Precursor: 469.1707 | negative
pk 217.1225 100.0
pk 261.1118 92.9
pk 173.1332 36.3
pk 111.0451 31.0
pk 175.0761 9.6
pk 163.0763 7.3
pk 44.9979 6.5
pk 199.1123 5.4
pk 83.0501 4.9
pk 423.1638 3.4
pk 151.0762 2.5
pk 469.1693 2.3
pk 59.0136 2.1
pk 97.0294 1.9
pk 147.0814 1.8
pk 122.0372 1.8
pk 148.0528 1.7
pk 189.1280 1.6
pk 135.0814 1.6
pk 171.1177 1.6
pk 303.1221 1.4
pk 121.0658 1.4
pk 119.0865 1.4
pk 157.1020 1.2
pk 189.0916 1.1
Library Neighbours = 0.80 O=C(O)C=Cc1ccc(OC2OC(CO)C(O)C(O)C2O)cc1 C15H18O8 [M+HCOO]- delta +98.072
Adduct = [M+HCOO]-
Neutral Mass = 424.1733
Candidate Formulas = C21H28O9 (-2.0 ppm), C12H27F3N6O5S (+2.2 ppm), C16H25N8O4P (-2.7 ppm), C17H25ClN8O3 (-3.1 ppm), C20H32ClF2O3P (-4.9 ppm); 87 CHNOPSFCl formulas within 5 ppm
Formula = C21H28O9
Precursor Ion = C22H29O11-
Rdbe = 8
Smiles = C=C1C(=O)OC2C=C(C)CCC=C(C(=O)OC3OC(CO)C(O)C(O)C3O)CCC12
Name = Ainsliaside B
Main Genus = Taraxacum
Instrument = Orbitrap ID-X, MSn scans merged into one pseudo-MS2
Collision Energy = stepped or merged NCE 15/20/40/60
